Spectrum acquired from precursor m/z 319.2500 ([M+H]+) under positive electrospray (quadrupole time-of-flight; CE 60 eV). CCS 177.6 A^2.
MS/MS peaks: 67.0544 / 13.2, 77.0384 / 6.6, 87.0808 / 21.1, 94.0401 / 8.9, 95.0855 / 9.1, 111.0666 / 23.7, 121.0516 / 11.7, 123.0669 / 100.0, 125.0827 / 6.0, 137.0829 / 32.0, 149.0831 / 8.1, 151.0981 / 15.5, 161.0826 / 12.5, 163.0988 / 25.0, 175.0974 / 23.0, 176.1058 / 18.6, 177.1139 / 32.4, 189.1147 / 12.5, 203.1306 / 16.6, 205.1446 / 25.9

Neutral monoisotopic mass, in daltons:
318.2420
Which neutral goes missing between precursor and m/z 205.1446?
C7H14O
Elemental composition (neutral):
C18H30N4O
What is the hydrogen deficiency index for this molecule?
6
Which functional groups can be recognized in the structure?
methoxy, aniline nitrogen, piperidine
Compound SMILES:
COC(CC)Cn1c(C2CCC2)nnc1N1CCCC2(CC2)C1
